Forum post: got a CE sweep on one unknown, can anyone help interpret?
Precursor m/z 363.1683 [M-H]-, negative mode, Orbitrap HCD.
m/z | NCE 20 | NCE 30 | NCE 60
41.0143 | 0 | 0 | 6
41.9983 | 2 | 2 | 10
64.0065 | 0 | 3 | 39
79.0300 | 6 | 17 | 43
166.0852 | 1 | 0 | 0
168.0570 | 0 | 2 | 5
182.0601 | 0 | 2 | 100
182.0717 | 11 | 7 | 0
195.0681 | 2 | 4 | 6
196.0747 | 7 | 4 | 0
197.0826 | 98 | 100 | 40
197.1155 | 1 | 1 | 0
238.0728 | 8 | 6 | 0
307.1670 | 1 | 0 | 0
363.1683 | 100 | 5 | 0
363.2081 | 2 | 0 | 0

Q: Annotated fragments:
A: 197.0826 C11H9N4-; 182.0717 C11H8N3-; 64.0065 C3N2-
Q: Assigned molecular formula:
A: C18H20N8O
Q: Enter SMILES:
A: c1ccccc1-c1nn(C)c2n[nH]c(NC(=O)c3nnn(C(C)C)c3C)c12
